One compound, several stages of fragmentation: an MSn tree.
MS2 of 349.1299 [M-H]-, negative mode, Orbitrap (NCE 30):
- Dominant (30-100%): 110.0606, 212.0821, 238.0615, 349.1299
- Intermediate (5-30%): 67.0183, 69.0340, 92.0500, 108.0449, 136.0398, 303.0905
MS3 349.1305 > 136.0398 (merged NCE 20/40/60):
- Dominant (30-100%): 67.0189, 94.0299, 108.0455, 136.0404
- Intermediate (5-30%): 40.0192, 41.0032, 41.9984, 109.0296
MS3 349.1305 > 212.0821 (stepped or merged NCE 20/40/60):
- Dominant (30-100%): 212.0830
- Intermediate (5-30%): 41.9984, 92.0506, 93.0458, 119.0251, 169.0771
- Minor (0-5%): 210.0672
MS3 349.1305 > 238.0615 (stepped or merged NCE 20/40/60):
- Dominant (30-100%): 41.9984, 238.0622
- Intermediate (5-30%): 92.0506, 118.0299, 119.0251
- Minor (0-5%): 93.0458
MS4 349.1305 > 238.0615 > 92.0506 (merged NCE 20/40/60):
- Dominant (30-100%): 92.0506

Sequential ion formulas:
C19H17N4O3- -(C12H11N3O)-> C7H6NO2-
C19H17N4O3- -(C7H7NO2)-> C12H10N3O-
C19H17N4O3- -(C6H9NO)-> C13H8N3O2- -(C7H2N2O2)-> C6H6N-
Determine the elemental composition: C19H18N4O3. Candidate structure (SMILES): Cc1noc(C)c1CC(=O)Nc1cccc(C(=O)Nc2ccccn2)c1. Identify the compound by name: 3-[2-(3,5-dimethyl-1,2-oxazol-4-yl)acetamido]-N-(pyridin-2-yl)benzamide.
